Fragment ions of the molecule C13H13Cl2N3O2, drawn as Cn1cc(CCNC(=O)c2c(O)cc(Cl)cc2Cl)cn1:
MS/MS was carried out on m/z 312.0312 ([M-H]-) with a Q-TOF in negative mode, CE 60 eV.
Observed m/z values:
89.0031 100 (C6HO-)
124.9798 68 (C6H2ClO-)
160.9567 29 (C6H3Cl2O-)
Ion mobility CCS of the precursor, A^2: 167.9
